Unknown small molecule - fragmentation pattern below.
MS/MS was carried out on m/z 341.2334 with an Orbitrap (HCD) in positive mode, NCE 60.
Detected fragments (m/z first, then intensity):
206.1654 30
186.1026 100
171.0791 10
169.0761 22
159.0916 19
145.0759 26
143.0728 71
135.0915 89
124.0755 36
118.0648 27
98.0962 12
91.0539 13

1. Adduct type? [M+H]+
2. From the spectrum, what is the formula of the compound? C20H28N4O
3. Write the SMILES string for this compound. Cc1cc(C)n(-c2ccc(CNC3CCCC34CCOCC4)cn2)n1
